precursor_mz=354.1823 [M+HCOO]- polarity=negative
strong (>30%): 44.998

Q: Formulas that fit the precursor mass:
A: C19H23N3O (0.0 ppm), C9H21F2N9O (+1.2 ppm), C12H20FN9 (+4.9 ppm); 7 CHNOPSFCl formulas within 5 ppm
Q: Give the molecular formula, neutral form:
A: C19H23N3O
Q: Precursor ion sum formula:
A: C20H24N3O3-
Q: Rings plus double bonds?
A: 10
Q: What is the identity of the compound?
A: N-{2-[4-(1-methyl-1H-pyrazol-5-yl)phenyl]ethyl}cyclohex-3-ene-1-carboxamide
Q: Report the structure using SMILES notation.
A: Cn1nccc1-c1ccc(CCNC(=O)C2CC=CCC2)cc1
Q: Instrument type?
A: Orbitrap ID-X
Q: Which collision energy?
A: 15% (normalized)
